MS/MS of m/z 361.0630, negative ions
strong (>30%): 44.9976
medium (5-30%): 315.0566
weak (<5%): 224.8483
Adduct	[M+HCOO]-
Candidate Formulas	C13H17ClN2O3S (-0.1 ppm), C11H10F6N2O2 (+0.5 ppm), C20H13O2P (-1.6 ppm), C10H18ClFN2O4S (-3.8 ppm); 39 CHNOPSFCl formulas within 5 ppm
Formula	C13H17ClN2O3S
Smiles	O=S(=O)(C1CC1)N1CCC(Oc2ccncc2Cl)CC1
Instrument	Orbitrap ID-X
Collision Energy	15% (normalized)
